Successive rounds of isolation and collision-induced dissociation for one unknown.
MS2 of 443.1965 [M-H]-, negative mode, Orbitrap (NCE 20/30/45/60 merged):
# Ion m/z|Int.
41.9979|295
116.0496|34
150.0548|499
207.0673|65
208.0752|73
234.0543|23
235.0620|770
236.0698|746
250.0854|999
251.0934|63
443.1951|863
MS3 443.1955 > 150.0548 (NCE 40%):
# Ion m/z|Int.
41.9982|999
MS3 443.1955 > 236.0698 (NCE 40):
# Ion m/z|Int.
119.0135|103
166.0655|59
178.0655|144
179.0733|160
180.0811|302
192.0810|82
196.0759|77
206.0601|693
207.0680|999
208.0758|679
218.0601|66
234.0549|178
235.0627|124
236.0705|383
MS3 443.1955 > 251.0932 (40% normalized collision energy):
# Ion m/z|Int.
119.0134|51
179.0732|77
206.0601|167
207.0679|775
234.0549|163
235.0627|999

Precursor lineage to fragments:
C27H27N2O4- -(C11H14NO2)-> C16H13NO2-
Formula: C27H28N2O4
Smiles: CCOc1ccc(C(CNC(=O)c2cccc(OC)c2)c2c[nH]c3ccccc23)cc1OC
